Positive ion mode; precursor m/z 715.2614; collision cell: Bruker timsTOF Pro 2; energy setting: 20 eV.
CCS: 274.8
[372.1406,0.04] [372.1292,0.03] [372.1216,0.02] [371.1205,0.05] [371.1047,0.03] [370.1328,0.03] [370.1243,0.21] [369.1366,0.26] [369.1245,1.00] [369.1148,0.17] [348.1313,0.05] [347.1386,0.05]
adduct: [2M+Na]+
neutral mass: 346.1351
formula: C18H22N2O3S
